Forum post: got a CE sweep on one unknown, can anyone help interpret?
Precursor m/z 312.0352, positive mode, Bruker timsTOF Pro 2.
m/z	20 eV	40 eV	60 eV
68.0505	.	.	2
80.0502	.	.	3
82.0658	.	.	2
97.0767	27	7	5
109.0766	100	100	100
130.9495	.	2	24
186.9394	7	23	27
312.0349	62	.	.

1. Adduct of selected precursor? [M+H]+
2. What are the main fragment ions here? 186.9394 C6H4BrO2+; 130.9495 C4H4Br+; 109.0766 C6H9N2+; 97.0767 C5H9N2+
3. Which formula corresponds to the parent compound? C12H14BrN3O2
4. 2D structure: Cc1cc(Br)oc1C(=O)NCc1cnn(C)c1C
5. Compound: 5-bromo-N-[(1,5-dimethyl-1H-pyrazol-4-yl)methyl]-3-methylfuran-2-carboxamide
